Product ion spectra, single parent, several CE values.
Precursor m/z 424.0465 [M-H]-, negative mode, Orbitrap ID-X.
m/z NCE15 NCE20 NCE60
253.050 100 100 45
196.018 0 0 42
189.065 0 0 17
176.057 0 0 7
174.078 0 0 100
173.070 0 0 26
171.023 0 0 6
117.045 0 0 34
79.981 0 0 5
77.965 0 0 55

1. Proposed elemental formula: C15H13F2N7O2S2
2. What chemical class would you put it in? Benzene and substituted derivatives / Benzenesulfonamides
3. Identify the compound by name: Cdk1/2 Inhibitor III
4. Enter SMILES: Nc1nc(Nc2ccc(S(N)(=O)=O)cc2)nn1C(=S)Nc1c(F)cccc1F
